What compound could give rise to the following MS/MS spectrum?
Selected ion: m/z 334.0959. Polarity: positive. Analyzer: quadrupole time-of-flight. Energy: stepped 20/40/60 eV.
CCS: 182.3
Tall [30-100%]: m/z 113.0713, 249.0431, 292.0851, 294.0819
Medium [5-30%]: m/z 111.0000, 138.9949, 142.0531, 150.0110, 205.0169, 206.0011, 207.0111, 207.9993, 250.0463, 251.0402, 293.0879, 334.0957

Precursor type [M+H]+; M(neutral) = 334.0959 - 1.0073 = 333.0886 Da.
75 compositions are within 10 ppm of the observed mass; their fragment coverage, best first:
C16H16ClN3O3 +1.8 ppm, 74%
C15H16N3O4P +2.3 ppm, 74%
C12H14F3N5OS +4.5 ppm, 73%
Tie-break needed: C16H16ClN3O3 = C15H16N3O4P on fragment coverage. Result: C16H16ClN3O3 (+1.8 ppm, RDBE 10).
The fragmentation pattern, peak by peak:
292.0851 C14H15ClN3O2+, loss of ketene (C2H2O)
249.0431 C12H10ClN2O2+, loss of C4H7NO
206.0011 C10H5ClNO2+, loss of C6H12N2O
205.0169 C10H6ClN2O+, loss of C6H11NO2
113.0713 C5H9N2O+, loss of C11H8ClNO2
Q: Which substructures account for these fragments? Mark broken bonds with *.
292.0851 *N1CCN(C(=O)c2cc(-c3cccc(Cl)c3)on2)CC1
206.0011 *C(=O)c1cc(-c2cccc(Cl)c2)on1
Solution: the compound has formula C16H16ClN3O3 and SMILES CC(=O)N1CCN(C(=O)c2cc(-c3cccc(Cl)c3)on2)CC1.
